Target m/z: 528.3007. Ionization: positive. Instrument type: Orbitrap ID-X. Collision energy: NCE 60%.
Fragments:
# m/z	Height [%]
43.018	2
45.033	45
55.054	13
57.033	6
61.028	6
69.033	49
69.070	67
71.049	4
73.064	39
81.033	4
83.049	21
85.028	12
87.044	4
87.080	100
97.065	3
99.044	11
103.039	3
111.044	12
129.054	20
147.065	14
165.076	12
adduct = [M+NH4]+
neutral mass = 510.2676
precursor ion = C23H46NO12+
fragments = 147.065 C6H11O4+; 129.054 C6H9O3+; 87.080 C5H11O+; 83.049 C5H7O+; 73.064 C4H9O+; 69.070 C5H9+; 69.033 C4H5O+; 45.033 C2H5O+
formula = C23H42O12
rdbe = 3
class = Organic acids and derivatives > Peptidomimetics > Depsipeptides
groups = ester, alcohol
smiles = CCC(C)C(O)C(=O)OC(C(=O)OC(C(=O)OCC(O)C(O)C(O)C(O)CO)C(C)CC)C(C)C
